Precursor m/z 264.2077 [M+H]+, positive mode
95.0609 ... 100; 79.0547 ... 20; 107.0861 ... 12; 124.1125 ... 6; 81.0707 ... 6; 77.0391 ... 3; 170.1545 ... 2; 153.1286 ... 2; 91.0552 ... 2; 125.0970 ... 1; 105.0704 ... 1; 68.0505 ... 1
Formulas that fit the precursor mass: C12H26FN3O2 (-1.8 ppm), C15H25N3O (+2.5 ppm), C13H30NO2P (-3.8 ppm), C14H30ClNO (-4.4 ppm), C8H22FN9 (+8.4 ppm). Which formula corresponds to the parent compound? C15H25N3O. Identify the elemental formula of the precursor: C15H26N3O+. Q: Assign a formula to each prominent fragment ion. 124.1125 C8H14N+, 107.0861 C8H11+, 95.0609 C5H7N2+, 81.0707 C6H9+, 79.0547 C6H7+. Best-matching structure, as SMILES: C(NC1CC(OCC)C12CCCC2)c1c[nH]nc1C. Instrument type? Bruker timsTOF Pro 2. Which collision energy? 40 eV.
